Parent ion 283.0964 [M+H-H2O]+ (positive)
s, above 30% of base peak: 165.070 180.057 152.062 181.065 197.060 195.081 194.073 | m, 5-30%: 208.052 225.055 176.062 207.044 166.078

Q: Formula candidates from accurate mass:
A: C17H16O5 (-0.3 ppm), C13H12F4N4 (-0.4 ppm), C9H18ClFN4O4 (-1.2 ppm), C11H22Cl2N2O3 (-3.5 ppm); 25 CHNOPSFCl formulas within 5 ppm
Q: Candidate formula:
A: C17H16O5
Q: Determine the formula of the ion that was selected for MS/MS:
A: C17H15O4+
Q: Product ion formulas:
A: 225.055 C14H9O3+, 208.052 C14H8O2+, 195.081 C14H11O+, 194.073 C14H10O+, 176.062 C14H8+
Q: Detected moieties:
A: lactone; alcohol; methoxy; benzene ring
Q: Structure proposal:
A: COc1cccc(C(O)C2OC(=O)c3ccccc32)c1OC
Q: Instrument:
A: Orbitrap ID-X
Q: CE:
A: NCE 60%
